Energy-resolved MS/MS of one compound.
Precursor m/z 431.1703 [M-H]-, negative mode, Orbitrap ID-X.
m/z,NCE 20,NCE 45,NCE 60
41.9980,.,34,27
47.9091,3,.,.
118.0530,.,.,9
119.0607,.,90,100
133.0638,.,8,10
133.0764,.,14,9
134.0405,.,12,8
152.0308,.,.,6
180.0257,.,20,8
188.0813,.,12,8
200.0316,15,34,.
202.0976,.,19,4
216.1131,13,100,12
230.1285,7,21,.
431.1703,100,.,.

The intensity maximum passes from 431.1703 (C22H22F3N4O2-) at low energy to 119.0607 (C7H7N2-) at high energy.
Question: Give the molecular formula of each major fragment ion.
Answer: 230.1285 C13H16N3O-; 216.1131 C12H14N3O-; 202.0976 C11H12N3O-; 188.0813 C10H10N3O-; 134.0405 C8H5FN-; 133.0764 C8H9N2-; 119.0607 C7H7N2-; 41.9980 CNO-
Question: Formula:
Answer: C22H23F3N4O2
Question: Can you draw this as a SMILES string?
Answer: Cc1cc(-c2nnc(C3CCC3)o2)c(C)n1CC(=O)NCc1ccccc1C(F)(F)F
